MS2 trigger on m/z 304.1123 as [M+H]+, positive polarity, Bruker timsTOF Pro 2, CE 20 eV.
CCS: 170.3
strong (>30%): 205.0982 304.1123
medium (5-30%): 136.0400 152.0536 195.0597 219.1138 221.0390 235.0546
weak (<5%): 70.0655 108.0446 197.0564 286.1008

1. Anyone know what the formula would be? C15H17N3O2S
2. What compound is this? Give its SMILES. O=C(c1cc(C2CC2)on1)N1CCCCC1c1nccs1
